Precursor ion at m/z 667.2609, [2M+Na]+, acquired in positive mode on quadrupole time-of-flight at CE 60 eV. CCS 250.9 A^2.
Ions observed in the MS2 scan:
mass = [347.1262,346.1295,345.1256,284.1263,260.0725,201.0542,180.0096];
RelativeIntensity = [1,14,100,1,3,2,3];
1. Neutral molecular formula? C16H22N2O3S
2. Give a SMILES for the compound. C=CCNC(=O)C1(NS(=O)(=O)c2ccccc2)CCCCC1
3. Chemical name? 1-benzenesulfonamido-N-(prop-2-en-1-yl)cyclohexane-1-carboxamide
